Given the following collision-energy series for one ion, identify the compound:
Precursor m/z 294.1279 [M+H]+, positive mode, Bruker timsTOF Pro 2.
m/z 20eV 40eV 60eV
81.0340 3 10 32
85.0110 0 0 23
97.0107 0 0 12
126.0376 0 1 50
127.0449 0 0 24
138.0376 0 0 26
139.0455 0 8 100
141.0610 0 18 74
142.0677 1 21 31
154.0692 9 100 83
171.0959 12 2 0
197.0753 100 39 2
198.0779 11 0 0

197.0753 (C9H13N2OS+) dominates at low energy and 139.0455 (C7H9NS+) at high energy.
1. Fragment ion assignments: 197.0753 C9H13N2OS+, 171.0959 C8H15N2S+, 154.0692 C8H12NS+, 141.0610 C7H11NS+, 139.0455 C7H9NS+, 138.0376 C7H8NS+, 126.0376 C6H8NS+, 97.0107 C5H5S+
2. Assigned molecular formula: C14H19N3O2S
3. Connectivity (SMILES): CCc1nc(CCNC(=O)NCc2ccco2)sc1C
4. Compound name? 3-[2-(4-ethyl-5-methyl-1,3-thiazol-2-yl)ethyl]-1-[(furan-2-yl)methyl]urea
